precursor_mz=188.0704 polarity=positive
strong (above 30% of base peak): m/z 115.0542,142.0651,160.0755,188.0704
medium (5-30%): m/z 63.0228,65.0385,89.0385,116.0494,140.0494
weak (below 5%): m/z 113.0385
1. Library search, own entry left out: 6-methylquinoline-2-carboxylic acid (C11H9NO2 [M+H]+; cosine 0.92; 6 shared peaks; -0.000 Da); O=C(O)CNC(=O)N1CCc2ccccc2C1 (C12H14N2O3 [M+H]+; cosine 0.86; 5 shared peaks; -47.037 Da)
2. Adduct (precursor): [M+H]+
3. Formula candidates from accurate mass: C11H9NO2 (-1.1 ppm), C6H10ClN5 (+3.5 ppm)
4. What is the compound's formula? C11H9NO2
5. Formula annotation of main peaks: 160.0755 C10H10NO+, 142.0651 C10H8N+, 140.0494 C10H6N+, 113.0385 C9H5+
6. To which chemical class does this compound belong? Organoheterocyclic compounds / Quinolines and derivatives
7. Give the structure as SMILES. Cc1cc(C(=O)O)nc2ccccc12
8. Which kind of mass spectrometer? Orbitrap ID-X, MSn scans merged into one pseudo-MS2
9. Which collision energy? NCE 20/30/40/60 merged
